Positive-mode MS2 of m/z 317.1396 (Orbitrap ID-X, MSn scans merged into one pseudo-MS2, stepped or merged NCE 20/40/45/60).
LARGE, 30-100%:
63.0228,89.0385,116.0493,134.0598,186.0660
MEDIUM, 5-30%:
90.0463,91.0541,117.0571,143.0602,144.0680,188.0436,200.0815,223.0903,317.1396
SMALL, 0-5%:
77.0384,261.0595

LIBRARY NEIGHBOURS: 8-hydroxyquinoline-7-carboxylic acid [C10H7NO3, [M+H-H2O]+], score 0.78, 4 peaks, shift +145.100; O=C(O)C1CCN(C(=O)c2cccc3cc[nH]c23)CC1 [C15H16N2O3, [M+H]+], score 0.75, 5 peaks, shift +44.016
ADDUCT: [M+H]+
CANDIDATE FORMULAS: C19H16N4O (-0.3 ppm), C11H26ClN2O4P (+1.4 ppm), C9H22F2N6S2 (+2.5 ppm), C10H25ClN4O3S (-4.0 ppm); 25 CHNOPSFCl formulas within 5 ppm
FORMULA: C19H16N4O
FRAGMENTS: 186.0660 C10H8N3O+; 116.0493 C8H6N+; 89.0385 C7H5+
DIAGNOSTIC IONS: 91.0541 = benzyl/tropylium, 77.0384 = phenyl
GROUPS: nitrile, benzene ring
SMILES: N#Cc1ccccc1Cn1nc(C2CC2)n(-c2ccccc2)c1=O
